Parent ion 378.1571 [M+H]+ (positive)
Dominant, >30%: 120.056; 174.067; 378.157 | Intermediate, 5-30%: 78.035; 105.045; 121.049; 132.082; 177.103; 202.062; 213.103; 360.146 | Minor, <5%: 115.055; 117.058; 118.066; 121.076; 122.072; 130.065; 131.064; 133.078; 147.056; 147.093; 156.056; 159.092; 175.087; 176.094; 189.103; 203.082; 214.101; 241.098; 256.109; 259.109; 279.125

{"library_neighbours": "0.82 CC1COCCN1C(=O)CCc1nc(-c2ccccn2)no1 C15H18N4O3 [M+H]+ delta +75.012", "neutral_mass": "377.1488", "candidate_formulas": "C20H19N5O3 (+2.7 ppm), C16H23F3N3O2P (+4.8 ppm), C11H22F3N5O6 (-6.3 ppm); 94 CHNOPSFCl formulas within 10 ppm", "formula": "C20H19N5O3", "fragments": "360.146 C20H18N5O2+, 202.062 C10H8N3O2+, 174.067 C9H8N3O+, 120.056 C6H6N3+, 78.035 C5H4N+", "groups": "amide; lactam; benzene ring; pyridine", "smiles": "N(C(=O)CCc1nc(-c2ccccn2)no1)c1ccc2c(c1)CCCC(=O)N2", "name": "N-(2-oxo-2,3,4,5-tetrahydro-1H-1-benzazepin-7-yl)-3-[3-(pyridin-2-yl)-1,2,4-oxadiazol-5-yl]propanamide", "instrument": "Bruker timsTOF Pro 2", "collision_energy": "stepped 20/40/60 eV", "ccs": "199.1"}
